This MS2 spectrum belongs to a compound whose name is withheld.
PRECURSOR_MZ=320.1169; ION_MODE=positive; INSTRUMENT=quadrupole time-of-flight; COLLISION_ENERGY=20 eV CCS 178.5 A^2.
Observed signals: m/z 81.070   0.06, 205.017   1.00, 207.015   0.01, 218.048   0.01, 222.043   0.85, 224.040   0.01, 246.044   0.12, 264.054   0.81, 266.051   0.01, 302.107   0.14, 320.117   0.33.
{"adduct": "[M+H]+", "formula": "C16H18ClN3O2", "smiles": "CC1(C)CC(NC(=O)c2ccn(-c3ccc(Cl)cc3)n2)CO1"}
